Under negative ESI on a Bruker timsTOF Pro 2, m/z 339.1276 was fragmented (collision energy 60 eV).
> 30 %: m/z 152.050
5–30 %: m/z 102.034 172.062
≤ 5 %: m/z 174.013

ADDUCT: [M-H]-
NEUTRAL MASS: 340.1336
FORMULA: C18H17FN4O2
PRECURSOR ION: C18H16FN4O2-
FRAGMENTS: 152.050 C11H6N-; 102.034 C7H4N-
SMILES: c1cc(-c2ccncc2)cc(F)c1CNc1nnc(C2CCCO2)o1
